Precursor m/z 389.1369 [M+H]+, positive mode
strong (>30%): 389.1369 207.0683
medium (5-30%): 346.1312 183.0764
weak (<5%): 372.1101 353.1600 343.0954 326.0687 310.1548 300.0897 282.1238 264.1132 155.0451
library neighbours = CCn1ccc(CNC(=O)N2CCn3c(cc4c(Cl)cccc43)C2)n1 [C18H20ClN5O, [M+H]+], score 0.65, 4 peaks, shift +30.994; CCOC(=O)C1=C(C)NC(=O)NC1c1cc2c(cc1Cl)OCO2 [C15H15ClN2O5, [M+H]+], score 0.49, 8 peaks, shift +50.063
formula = C19H21ClN4O3
precursor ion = C19H22ClN4O3+
fragments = 346.1312 C18H21ClN3O2+; 310.1548 C18H20N3O2+; 300.0897 C16H15ClN3O+; 282.1238 C16H16N3O2+; 207.0683 C11H12ClN2+; 183.0764 C8H11N2O3+
groups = ester, urea, benzene ring, pyrazole, aryl chloride
smiles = CCOC(=O)C1=C(C)NC(=O)NC1c1c(C)nn(-c2ccc(C)cc2)c1Cl
instrument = Orbitrap ID-X
collision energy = NCE 20
